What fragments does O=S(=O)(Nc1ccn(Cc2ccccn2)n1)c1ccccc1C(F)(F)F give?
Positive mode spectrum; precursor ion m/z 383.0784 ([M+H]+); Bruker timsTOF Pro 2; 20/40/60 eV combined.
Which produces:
(383.0795, 100) = C16H14F3N4O2S+;(93.0577, 88);(174.0904, 28);(92.0498, 27) = C6H6N+;(173.0829, 11);(96.0562, 6) = C4H6N3+;(198.0671, 3);(343.0649, 2) = C16H12FN4O2S+
CCS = 173.7
